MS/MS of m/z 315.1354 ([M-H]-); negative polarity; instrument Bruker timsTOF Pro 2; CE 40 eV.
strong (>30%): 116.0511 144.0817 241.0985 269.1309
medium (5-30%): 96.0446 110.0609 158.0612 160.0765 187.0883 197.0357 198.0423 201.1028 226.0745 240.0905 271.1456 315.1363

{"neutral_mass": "316.1423", "precursor_ion": "C17H19N2O4-", "fragments": "269.1309 C16H17N2O2-, 241.0985 C14H13N2O2-, 226.0745 C13H10N2O2-, 197.0357 C11H5N2O2-, 160.0765 C10H10NO-, 158.0612 C10H8NO-, 144.0817 C10H10N-, 116.0511 C8H6N-", "neutral_losses": "CH2O2 (formic acid (or H2O + CO)) to 269.1309, C3H6O2 (C3H6O2 (methyl acetate or propionic acid)) to 241.0985", "formula": "C17H20N2O4", "rdbe": "9", "groups": "carboxylic acid, amide, alcohol, benzene ring, indole, piperidine", "smiles": "CCn1cc(C(=O)N2CCCC(O)(C(=O)O)C2)c2ccccc21"}
